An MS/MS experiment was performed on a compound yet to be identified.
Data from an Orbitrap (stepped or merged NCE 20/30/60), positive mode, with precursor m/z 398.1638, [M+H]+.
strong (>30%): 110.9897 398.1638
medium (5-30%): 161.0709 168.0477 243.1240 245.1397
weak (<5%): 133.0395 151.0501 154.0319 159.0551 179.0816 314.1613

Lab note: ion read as [M+H]+, so M = 398.1638 - 1.0073 = 397.1565 Da.
formula_candidates=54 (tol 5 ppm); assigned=C20H23N5O2S; error=-1.8 ppm; rdbe=12
Main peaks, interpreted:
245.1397 C13H17N4O+, loss of C7H7NOS
243.1240 C13H15N4O+, loss of C7H9NOS
168.0477 C8H10NOS+, loss of C12H14N4O
159.0551 C9H7N2O+, loss of C11H17N3OS
154.0319 C7H8NOS+, loss of C13H16N4O
110.9897 C5H3OS+, loss of C15H21N5O
Fragment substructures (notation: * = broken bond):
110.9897 *C(=O)c1cccs1
Record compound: 1-[3-(3-PROPYL-1,2,4-OXADIAZOL-5-YL)PYRIDIN-2-YL]-4-(THIOPHENE-2-CARBONYL)-1,4-DIAZEPANE [C20H23N5O2S] CCCc1noc(-c2cccnc2N2CCCN(C(=O)c3cccs3)CC2)n1
